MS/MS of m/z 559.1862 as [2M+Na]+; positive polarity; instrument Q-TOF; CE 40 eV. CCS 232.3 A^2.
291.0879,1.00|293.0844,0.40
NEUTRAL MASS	268.0979
FORMULA	C13H17ClN2O2
PRECURSOR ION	C26H34Cl2N4NaO4+
